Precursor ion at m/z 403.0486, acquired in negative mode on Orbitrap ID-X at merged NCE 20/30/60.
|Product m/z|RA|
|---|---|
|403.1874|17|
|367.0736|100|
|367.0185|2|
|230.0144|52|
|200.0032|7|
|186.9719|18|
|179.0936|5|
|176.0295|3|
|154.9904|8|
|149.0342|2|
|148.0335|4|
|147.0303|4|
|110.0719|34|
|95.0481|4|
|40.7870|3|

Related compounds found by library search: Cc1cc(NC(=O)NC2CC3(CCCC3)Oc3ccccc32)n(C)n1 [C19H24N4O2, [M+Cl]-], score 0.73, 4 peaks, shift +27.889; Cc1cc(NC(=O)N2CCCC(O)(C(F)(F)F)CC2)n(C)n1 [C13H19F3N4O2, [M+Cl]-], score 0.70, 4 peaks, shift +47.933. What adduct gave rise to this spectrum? [M+Cl]-. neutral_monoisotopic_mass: 368.0807. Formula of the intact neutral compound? C16H18Cl2N4O2. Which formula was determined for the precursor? C16H18Cl3N4O2-. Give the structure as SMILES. Cc1cc(NC(=O)N2CCOC(c3ccc(Cl)c(Cl)c3)C2)n(C)n1.
